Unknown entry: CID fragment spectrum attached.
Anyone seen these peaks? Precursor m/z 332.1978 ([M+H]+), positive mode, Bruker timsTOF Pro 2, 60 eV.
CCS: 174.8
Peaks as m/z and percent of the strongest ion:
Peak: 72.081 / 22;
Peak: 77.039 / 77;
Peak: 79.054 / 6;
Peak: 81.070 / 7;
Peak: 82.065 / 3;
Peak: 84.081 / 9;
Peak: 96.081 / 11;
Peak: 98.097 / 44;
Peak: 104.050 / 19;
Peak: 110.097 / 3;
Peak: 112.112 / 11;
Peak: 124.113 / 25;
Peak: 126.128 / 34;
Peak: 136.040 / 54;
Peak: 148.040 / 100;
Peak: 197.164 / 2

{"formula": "C18H25N3O3", "name": "N-[(1-ethylpiperidin-3-yl)methyl]-3-(2-oxo-2,3-dihydro-1,3-benzoxazol-3-yl)propanamide", "smiles": "CCN1CCCC(CNC(=O)CCn2c(=O)oc3ccccc32)C1"}
